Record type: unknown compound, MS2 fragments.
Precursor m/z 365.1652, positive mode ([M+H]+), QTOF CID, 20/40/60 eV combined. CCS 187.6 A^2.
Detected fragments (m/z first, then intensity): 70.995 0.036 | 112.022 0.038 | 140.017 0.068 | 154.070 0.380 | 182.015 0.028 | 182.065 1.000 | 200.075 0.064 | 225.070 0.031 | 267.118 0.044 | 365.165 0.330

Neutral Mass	364.1569
Precursor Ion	C17H25N4O3S+
Fragments	182.065 C9H12NOS+; 154.070 C8H12NS+; 140.017 C6H6NOS+
Formula	C17H24N4O3S
Groups	amide; alcohol; pyrrolidine; thiazole
Smiles	C1(c2nnc(CC)o2)CC(O)CN1C(=O)c1sc(CC(C)C)nc1C
